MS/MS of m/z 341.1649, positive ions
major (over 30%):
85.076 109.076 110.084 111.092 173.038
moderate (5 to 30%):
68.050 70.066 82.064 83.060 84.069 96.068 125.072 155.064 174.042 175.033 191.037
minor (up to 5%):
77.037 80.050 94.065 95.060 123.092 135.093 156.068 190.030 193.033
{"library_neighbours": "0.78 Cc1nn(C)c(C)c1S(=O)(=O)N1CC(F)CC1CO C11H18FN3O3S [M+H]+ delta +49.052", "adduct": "[M+H]+", "formula": "C15H24N4O3S", "fragments": "173.038 C6H9N2O2S+, 111.092 C6H11N2+, 110.084 C6H10N2+, 109.076 C6H9N2+, 85.076 C4H9N2+", "smiles": "Cc1nn(C)c(C)c1S(=O)(=O)N1CCN(C(=O)C2CCC2)CC1", "instrument": "Bruker timsTOF Pro 2", "collision_energy": "60 eV", "ccs": "177.5"}
